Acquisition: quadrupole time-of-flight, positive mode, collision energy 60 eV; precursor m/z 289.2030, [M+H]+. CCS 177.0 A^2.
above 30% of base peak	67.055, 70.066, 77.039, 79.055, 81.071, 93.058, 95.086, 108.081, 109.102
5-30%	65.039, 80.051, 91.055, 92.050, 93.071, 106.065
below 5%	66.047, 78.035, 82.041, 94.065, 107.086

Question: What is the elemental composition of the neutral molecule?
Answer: C16H24N4O
Question: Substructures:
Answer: amide
Question: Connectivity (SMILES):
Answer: O=C(CC1CC2CCC1C2)NCc1cn(C2CCC2)nn1
